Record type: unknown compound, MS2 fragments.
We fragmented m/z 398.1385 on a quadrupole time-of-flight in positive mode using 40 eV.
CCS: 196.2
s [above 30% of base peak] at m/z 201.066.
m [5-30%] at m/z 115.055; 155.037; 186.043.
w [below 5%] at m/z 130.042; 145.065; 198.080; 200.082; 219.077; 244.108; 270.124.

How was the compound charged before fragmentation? [M+H]+
Formula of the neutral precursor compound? C20H20ClN5O2
Best-matching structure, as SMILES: COc1ccccc1-c1cc(C(=O)N2CCN(c3ncccc3Cl)CC2)[nH]n1
